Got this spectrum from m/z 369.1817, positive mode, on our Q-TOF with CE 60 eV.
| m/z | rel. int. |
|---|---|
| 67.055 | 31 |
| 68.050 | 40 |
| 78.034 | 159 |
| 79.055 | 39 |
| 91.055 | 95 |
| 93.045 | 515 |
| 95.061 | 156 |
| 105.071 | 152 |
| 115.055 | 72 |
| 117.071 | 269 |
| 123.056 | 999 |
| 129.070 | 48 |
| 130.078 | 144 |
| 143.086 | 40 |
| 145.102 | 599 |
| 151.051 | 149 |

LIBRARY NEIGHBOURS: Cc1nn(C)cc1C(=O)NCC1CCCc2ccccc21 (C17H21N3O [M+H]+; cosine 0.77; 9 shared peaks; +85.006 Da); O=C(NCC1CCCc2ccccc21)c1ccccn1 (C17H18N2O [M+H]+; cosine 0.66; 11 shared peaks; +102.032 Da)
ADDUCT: [M+H]+
CANDIDATE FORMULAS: C14H24N8O2S (+0.4 ppm), C14H21F5N6 (-1.0 ppm), C24H23F3 (-2.1 ppm), C21H24N2O4 (+2.2 ppm), C16H30FO6P (-5.4 ppm); 67 CHNOPSFCl formulas within 10 ppm
FORMULA: C21H24N2O4
GROUPS: ester, amide, benzene ring, pyridine
SMILES: CCOC(=O)Cn1cccc(NC(=O)Cc2ccc3c(c2)CCCC3)c1=O
